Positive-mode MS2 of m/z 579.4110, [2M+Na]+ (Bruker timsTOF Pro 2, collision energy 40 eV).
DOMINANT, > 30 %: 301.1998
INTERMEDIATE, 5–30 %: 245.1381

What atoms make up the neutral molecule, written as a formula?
C15H26N4O
Predicted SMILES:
CC(C)(C)n1cc(C(=O)NCC2C(C)(C)C2(C)C)nn1
